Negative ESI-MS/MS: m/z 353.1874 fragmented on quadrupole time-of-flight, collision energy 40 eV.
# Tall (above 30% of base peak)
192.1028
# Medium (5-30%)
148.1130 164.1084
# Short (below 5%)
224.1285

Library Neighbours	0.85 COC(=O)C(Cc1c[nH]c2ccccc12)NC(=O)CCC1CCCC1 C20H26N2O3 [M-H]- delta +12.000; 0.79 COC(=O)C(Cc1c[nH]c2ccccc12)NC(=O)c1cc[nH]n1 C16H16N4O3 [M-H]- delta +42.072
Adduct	[M-H]-
Formula	C21H26N2O3
Smiles	COC(=O)C(Cc1c[nH]c2ccccc12)NC(=O)CC1CC2CCC1C2
Name	methyl (2R)-2-(2-{bicyclo[2.2.1]heptan-2-yl}acetamido)-3-(1H-indol-3-yl)propanoate
